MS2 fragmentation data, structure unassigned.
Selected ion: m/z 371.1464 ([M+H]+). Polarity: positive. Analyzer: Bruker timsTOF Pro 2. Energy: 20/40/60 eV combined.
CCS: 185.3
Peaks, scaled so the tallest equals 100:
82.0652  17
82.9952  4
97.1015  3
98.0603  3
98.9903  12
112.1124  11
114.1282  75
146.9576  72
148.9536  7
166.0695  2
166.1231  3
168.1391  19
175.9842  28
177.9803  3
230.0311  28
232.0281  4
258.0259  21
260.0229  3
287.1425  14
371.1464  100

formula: C17H26N2O3S2
groups: amide; sulfonamide; piperidine; thiophene
smiles: CC1CC(C)CN(C(=O)C2CCN(S(=O)(=O)c3cccs3)CC2)C1
